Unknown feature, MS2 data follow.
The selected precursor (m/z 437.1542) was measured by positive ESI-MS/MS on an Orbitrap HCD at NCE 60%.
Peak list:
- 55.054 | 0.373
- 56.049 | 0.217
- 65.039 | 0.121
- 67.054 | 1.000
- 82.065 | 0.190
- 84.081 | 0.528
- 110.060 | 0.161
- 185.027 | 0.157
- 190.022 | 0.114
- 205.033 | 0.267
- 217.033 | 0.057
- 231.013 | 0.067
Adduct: [M+H]+
Neutral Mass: 436.1471
Precursor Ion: C19H20F3N6O3+
Fragments: 205.033 C6H4F3N4O+; 84.081 C5H10N+; 67.054 C5H7+; 56.049 C3H6N+; 55.054 C4H7+
Formula: C19H19F3N6O3
Rdbe: 12
Groups: methoxy; urea; benzene ring; pyrrolidine; trifluoromethyl
Smiles: n1nc2ccc(OCC3CCN(C(=O)Nc4ccccc4OC)C3)nn2c1C(F)(F)F
